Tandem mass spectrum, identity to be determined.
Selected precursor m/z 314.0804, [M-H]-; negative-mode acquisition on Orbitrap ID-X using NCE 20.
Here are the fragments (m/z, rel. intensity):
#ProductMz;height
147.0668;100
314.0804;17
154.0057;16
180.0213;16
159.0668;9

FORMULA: C15H14ClN5O
SMILES: O=C(NCCCc1cnc2ncnn2c1)c1cccc(Cl)c1
